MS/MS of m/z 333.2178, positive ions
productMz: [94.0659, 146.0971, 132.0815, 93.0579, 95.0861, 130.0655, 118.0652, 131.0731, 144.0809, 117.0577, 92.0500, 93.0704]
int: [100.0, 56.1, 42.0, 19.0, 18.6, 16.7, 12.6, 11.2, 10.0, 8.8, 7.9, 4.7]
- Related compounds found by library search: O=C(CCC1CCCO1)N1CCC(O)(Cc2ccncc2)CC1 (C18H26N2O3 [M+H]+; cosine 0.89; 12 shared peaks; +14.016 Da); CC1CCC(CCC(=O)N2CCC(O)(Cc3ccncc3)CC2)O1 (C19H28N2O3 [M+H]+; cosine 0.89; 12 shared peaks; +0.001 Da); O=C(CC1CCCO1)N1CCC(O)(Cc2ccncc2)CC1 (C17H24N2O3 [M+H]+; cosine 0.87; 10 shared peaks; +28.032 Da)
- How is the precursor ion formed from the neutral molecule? [M+H]+
- Formula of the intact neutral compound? C19H28N2O3
- From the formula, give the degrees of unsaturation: 7
- Elucidated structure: CC(C)C1OCCC1C(=O)N1CCC(O)(Cc2ccncc2)CC1
- Instrument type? Bruker timsTOF Pro 2
- Collision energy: 60 eV
- Collision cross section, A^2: 182.3
